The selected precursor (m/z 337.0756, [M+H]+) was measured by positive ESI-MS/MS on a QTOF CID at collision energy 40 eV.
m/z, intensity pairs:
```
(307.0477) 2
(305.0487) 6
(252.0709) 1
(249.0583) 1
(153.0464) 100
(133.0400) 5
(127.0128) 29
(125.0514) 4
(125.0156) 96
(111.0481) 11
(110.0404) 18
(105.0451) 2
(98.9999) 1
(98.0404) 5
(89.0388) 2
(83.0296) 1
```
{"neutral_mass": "336.0677", "candidate_formulas": "C16H14ClFN2O3 (+1.9 ppm), C12H7F3N8O (-3.5 ppm), C10H19Cl2FN2O5 (+8.4 ppm), C11H16F4O5S (+8.5 ppm), C13H13F4N2O2P (+9.7 ppm); 108 CHNOPSFCl formulas within 10 ppm", "formula": "C16H14ClFN2O3", "groups": "amide; methoxy; carbamate; benzene ring; aryl fluoride; aryl chloride", "smiles": "COC(=O)Nc1cc(NC(=O)Cc2ccc(Cl)cc2)ccc1F"}
